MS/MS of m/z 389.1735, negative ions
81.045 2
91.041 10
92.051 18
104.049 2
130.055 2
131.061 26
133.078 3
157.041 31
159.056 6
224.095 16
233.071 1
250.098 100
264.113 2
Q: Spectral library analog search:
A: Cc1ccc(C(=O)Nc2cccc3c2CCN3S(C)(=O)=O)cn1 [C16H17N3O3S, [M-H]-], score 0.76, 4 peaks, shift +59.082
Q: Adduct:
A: [M-H]-
Q: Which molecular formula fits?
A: C21H22N6O2
Q: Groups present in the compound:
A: amide; aniline nitrogen; urea; benzene ring; imidazole
Q: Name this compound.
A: 6-(4-{[(1-methyl-1H-imidazol-2-yl)methyl]amino}benzamido)-2,3-dihydro-1H-indole-1-carboxamide
Q: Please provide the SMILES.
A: Cn1ccnc1CNc1ccc(C(=O)Nc2ccc3c(c2)N(C(N)=O)CC3)cc1
Q: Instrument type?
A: Bruker timsTOF Pro 2
Q: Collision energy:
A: 60 eV
Q: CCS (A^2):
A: 209.4
